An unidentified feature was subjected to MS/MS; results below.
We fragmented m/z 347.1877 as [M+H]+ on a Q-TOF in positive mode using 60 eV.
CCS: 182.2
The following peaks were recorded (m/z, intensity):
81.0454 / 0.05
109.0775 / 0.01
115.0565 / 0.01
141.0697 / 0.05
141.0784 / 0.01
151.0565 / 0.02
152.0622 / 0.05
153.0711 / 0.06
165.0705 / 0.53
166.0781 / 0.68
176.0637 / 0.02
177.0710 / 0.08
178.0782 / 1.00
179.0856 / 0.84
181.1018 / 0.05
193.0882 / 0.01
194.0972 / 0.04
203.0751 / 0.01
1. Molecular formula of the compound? C21H22N4O
2. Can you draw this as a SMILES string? O=C(NCc1ccccc1-c1ccc(Cn2ccnc2)cc1)N1CCC1
